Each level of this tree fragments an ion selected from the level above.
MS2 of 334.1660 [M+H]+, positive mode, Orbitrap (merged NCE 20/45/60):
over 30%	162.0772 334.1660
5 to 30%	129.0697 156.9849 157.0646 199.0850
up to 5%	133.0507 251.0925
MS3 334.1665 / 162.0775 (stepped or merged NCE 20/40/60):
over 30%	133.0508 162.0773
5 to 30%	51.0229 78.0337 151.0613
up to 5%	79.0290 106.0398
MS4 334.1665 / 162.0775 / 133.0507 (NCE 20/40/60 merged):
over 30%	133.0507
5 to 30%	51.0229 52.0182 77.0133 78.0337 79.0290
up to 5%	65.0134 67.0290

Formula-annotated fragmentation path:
C19H20N5O+, minus C12H12O gives C7H8N5+, minus CH3N gives C6H5N4+
formula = C19H19N5O
smiles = Cn1ncc2c(N3CCCC4(C=Cc5ccccc5O4)C3)ncnc21
